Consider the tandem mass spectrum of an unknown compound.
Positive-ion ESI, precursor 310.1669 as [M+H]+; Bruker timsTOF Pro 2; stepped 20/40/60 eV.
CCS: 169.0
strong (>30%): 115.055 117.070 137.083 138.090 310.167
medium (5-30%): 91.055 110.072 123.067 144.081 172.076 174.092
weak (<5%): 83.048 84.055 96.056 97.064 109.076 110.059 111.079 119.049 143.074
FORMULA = C17H19N5O
SMILES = c1cc(-c2nc(CN3CCn4c(C)nnc4C3)co2)ccc1C
